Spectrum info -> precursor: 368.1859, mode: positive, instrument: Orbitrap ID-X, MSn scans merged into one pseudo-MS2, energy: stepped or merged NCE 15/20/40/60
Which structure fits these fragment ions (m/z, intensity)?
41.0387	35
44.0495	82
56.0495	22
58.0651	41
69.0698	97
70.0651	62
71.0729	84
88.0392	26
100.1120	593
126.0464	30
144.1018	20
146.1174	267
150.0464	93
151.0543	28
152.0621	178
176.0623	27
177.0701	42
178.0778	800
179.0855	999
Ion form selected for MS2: [M+H]+. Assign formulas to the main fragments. 179.0855 C14H11+, 178.0778 C14H10+, 100.1120 C6H14N+. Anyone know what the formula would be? C22H25NO4. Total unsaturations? 11. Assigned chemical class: Amino acids, peptides, and analogues. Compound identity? Fmoc-N-Me-Ile-OH. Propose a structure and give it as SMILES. CCC(C)C(C(=O)O)N(C)C(=O)OCC1c2ccccc2-c2ccccc21.
